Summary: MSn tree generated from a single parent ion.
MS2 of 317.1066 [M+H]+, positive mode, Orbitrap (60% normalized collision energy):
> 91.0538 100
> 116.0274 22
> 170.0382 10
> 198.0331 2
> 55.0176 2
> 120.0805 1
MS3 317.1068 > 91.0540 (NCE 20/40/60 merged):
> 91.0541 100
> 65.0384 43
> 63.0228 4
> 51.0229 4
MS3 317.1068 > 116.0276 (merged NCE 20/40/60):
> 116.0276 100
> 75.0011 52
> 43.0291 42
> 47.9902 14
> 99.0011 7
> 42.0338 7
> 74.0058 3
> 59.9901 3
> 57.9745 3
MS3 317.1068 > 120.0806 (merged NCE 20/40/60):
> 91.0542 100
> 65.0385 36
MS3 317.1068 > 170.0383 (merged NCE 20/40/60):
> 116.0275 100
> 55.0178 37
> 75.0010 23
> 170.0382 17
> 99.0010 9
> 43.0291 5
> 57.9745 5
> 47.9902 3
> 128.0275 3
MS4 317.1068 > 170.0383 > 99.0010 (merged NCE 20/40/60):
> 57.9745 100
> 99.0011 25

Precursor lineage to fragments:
C15H17N4O2S+ -(C8H10N4O2S)-> C7H7+
C15H17N4O2S+ -(C12H11NO2)-> C3H6N3S+
C15H17N4O2S+ -(C7H7N3O2S)-> C8H10N+
C15H17N4O2S+ -(C9H9NO)-> C6H8N3OS+ -(C3H5NO)-> C3H3N2S+
FORMULA	C15H16N4O2S
SMILES	C1(=O)CC(C(=O)Nc2nnc(C)s2)CN1Cc1ccccc1
